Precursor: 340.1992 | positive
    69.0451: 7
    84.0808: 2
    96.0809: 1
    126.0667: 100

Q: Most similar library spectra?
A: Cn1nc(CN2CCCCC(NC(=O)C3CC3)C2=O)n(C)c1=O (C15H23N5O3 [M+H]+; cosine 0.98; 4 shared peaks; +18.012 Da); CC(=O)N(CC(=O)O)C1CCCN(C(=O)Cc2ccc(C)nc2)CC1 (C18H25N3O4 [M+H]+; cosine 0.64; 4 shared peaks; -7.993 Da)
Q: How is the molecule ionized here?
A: [M+H]+
Q: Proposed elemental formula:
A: C15H25N5O4
Q: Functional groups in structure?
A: amide, lactam
Q: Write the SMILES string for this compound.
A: CCOCC(=O)NC1CCCCN(Cc2nn(C)c(=O)n2C)C1=O
Q: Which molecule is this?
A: N-{1-[(1,4-dimethyl-5-oxo-4,5-dihydro-1H-1,2,4-triazol-3-yl)methyl]-2-oxoazepan-3-yl}-2-ethoxyacetamide
Q: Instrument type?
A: Bruker timsTOF Pro 2
Q: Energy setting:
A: 60 eV
